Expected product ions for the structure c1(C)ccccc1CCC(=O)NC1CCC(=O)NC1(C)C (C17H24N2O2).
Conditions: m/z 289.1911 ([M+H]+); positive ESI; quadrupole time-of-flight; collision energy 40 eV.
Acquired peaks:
	peak 72.0808 3.9
	peak 79.0539 2.8
	peak 81.0696 3.4
	peak 83.0855 11.0
	peak 84.0809 16.8
	peak 91.0548 3.4
	peak 98.0967 6.5
	peak 105.0704 44.7
	peak 109.0648 6.1
	peak 117.0709 3.5
	peak 119.0861 38.3
	peak 125.1082 11.1
	peak 126.0920 100.0
	peak 143.1184 6.5
